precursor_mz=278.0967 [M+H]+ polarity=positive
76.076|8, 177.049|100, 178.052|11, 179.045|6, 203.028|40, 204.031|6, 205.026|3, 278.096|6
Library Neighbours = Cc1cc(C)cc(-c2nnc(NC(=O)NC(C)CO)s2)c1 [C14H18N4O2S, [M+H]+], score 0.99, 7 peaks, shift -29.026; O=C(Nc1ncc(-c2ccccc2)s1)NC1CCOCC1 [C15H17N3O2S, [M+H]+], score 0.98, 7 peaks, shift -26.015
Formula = C13H15N3O2S
Smiles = CC(CO)NC(=O)Nc1ncc(-c2ccccc2)s1
Instrument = Bruker timsTOF Pro 2
Collision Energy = 20 eV
Ccs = 163.4
